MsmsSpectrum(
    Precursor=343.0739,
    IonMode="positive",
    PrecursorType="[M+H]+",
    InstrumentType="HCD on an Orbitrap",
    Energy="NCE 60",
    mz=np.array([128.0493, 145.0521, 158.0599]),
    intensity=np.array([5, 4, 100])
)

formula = C17H14N2O4S
fragments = 158.0599 C10H8NO+, 145.0521 C9H7NO+, 128.0493 C9H6N+
smiles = COC(=O)c1sccc1NC(=O)COc1cccc2cccnc12
